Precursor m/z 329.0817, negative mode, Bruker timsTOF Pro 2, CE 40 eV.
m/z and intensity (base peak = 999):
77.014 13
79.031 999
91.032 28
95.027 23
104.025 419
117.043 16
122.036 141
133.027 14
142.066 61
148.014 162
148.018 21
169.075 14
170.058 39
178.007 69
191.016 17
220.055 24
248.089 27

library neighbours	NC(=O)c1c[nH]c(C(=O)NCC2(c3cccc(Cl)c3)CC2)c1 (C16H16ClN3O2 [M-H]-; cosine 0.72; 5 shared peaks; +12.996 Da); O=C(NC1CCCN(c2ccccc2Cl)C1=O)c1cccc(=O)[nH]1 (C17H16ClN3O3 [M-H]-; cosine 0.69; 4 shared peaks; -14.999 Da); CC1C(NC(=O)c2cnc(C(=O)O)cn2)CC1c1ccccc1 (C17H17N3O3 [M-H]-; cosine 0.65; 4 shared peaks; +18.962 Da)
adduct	[M-H]-
neutral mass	330.0884
formula	C16H15ClN4O2
smiles	NC(=O)c1nccnc1C(=O)NCC1(c2ccccc2Cl)CC1
